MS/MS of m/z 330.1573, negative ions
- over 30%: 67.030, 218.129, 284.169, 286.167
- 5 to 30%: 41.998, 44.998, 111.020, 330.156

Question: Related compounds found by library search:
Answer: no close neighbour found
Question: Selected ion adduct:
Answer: [M-H]-
Question: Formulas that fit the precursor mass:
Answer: C16H21N5O3 (+0.4 ppm), C12H26FNO8 (+1.0 ppm), C11H24F3N5OS (-2.4 ppm), C11H21F4N5O2 (+4.3 ppm); 18 CHNOPSFCl formulas within 5 ppm
Question: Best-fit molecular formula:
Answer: C16H21N5O3
Question: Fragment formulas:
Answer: 286.167 C15H20N5O-; 218.129 C12H16N3O-; 111.020 C4H3N2O2-; 67.030 C3H3N2-; 44.998 CHO2-
Question: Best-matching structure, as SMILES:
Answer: C(=O)(O)c1cnn(C2CCN(C(=O)c3cc(CCC)[nH]n3)CC2)c1
Question: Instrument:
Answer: Orbitrap ID-X
Question: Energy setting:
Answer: 30% (normalized)
